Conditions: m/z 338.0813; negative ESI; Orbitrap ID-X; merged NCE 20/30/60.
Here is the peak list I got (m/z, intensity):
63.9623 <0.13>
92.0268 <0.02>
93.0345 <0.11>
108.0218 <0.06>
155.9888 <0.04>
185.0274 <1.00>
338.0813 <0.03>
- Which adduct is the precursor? [M-H]-
- Which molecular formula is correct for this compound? C14H17N3O5S
- Interpreted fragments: 185.0274 C8H9O3S-, 155.9888 C6H4O3S-, 93.0345 C6H5O-, 63.9623 O2S-
- Present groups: carboxylic acid; sulfonamide; benzene ring; pyrazole
- 2D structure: CCOc1ccc(S(=O)(=O)NC(C(=O)O)c2cnn(C)c2)cc1
